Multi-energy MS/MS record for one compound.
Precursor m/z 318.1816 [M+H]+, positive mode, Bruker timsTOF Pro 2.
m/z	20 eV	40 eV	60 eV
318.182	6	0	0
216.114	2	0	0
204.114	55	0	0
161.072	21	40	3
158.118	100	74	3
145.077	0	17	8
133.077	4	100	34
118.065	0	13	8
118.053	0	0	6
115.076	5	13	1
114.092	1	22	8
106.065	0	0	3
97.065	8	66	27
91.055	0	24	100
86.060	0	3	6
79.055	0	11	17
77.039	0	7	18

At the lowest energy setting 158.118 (C8H16NO2+) is the base peak; at the highest, 91.055 (C7H7+) is.
What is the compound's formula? C17H23N3O3. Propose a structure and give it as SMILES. Cc1cccc(-c2noc(CN(C)C3(CO)CCOCC3)n2)c1.
